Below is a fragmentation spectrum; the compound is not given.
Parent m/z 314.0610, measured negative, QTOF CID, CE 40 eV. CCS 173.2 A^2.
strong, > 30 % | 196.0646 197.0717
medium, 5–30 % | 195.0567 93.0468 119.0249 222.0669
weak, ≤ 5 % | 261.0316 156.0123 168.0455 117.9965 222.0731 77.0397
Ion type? [M-H]-. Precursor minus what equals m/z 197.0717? C3H3NO2S. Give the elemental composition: C15H13N3O3S. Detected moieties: amide, sulfonamide, benzene ring, pyridine, alkyne. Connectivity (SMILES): C#CCNS(=O)(=O)c1cccc(C(=O)Nc2ccncc2)c1.
